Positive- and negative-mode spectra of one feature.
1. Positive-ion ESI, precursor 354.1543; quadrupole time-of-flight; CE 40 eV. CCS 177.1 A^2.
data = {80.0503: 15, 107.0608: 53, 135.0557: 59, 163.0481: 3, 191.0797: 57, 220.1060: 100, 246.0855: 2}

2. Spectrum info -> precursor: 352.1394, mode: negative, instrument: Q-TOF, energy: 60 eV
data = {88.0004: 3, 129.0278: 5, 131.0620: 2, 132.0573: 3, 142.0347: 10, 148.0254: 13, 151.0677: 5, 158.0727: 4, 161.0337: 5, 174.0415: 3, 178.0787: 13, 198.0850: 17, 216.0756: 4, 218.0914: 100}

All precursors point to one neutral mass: 353.1470 from 354.1543 as [M+H]+, 353.1467 from 352.1394 as [M-H]-.
FORMULA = C16H18F3N5O
FRAGMENTS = from the [M-H]- precursor, 218.0914 C9H11F3N3-; 198.0850 C9H10F2N3-; 178.0787 C9H9FN3-; 161.0337 C6H4F3N2-; 151.0677 C8H8FN2-
SMILES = O=C(c1c[nH]nc1C1CC1)N1CCCC(c2ncc(C(F)(F)F)[nH]2)C1
